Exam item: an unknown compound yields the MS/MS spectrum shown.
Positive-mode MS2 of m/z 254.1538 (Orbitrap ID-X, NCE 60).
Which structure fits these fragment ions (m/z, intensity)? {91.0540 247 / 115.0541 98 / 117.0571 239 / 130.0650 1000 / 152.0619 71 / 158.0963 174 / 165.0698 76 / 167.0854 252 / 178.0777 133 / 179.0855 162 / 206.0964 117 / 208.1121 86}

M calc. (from [M+H]+): 254.1538 - 1.0073 = 253.1465 Da
Entry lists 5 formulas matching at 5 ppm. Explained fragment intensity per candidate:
C17H19NO -0.6 ppm, 96%
C7H17F2N7O +1.0 ppm, 57%
C9H23N3O3S +2.0 ppm, 4%
C12H19F4N +4.6 ppm, 0%
Chosen: C17H19NO. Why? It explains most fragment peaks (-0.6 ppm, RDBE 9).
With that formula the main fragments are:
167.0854 C13H11+, loss of C4H9NO
158.0963 C11H12N+, loss of C6H8O
130.0650 C9H8N+, loss of C8H12O
117.0571 C8H7N+, loss of C9H13O
91.0540 C7H7+, loss of C10H13NO
Likely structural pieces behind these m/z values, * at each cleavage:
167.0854 *C(*)(c1ccccc1)c1ccccc1
ID: OC(c1ccccc1)(c1ccccc1)C1CCCN1  FORMULA: C17H19NO
